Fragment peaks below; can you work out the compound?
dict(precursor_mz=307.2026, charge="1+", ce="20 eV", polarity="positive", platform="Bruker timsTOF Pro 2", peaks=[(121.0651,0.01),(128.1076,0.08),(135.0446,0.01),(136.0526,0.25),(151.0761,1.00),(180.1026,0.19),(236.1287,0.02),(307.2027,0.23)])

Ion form [M+H]+; neutral M computed as 307.2026 - 1.0073 = 306.1953.
Candidates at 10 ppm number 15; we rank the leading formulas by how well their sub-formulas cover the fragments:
C17H26N2O3 +3.2 ppm, 100%
C12H27ClN6O +6.0 ppm, 23%
C11H27N6O2P +6.6 ppm, 23%
C10H23FN8O2 +8.2 ppm, 21%
Fragment-based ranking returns C17H26N2O3; error = +3.2 ppm, RDBE = 6.
Main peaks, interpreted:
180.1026 C10H14NO2+, loss of C7H13NO
151.0761 C9H11O2+, loss of C8H16N2O
136.0526 C8H8O2+, loss of C9H19N2O
128.1076 C7H14NO+, loss of C10H13NO2
Fragment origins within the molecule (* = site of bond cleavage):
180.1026 *CNCc1cccc(OC)c1OC
151.0761 *Cc1cccc(OC)c1OC
136.0526 *c1cccc(OC)c1OC
128.1076 *C1CN(C2CC2)CCO1
Formula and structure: C17H26N2O3; C1CC1N1CCOC(CNCc2cccc(OC)c2OC)C1
